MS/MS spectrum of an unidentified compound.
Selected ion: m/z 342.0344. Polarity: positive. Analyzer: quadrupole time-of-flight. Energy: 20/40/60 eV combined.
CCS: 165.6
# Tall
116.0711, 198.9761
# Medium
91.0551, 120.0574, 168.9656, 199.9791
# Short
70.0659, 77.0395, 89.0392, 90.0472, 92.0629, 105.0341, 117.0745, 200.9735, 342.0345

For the [M+H]+ case the neutral comes to 342.0344 - 1.0073 = 341.0271 Da.
The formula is C14H16BrNO4 (+2.5 ppm, RDBE 7).
Can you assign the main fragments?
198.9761 C8H8BrO+, loss of C6H9NO3
168.9656 C7H6Br+, loss of C7H11NO4
120.0574 C8H8O+, loss of C6H9BrNO3
116.0711 C5H10NO2+, loss of C9H7BrO2
105.0341 C7H5O+, loss of C7H12BrNO3
91.0551 C7H7+, loss of C7H10BrNO4; benzyl/tropylium
90.0472 C7H6+, loss of C7H11BrNO4
In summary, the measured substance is COc1ccc(Br)c(CC(=O)N(CC(=O)O)C2CC2)c1, of composition C14H16BrNO4.
